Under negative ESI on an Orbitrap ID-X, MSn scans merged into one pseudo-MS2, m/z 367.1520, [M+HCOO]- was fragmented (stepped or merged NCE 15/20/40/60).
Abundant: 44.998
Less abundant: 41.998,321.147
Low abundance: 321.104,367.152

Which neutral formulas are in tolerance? C17H18N6O (-1.3 ppm), C15H28FO2PS (+2.0 ppm), C19H21F3O (-2.0 ppm); 19 CHNOPSFCl formulas within 5 ppm. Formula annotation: C17H18N6O. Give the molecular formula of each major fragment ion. 321.147 C17H17N6O-; 41.998 CNO-. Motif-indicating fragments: 41.998 = cyanate. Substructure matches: amide; pyridine; piperidine. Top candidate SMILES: NC(=O)c1cnccc1N1CCC(c2nnc3ccccn23)CC1.
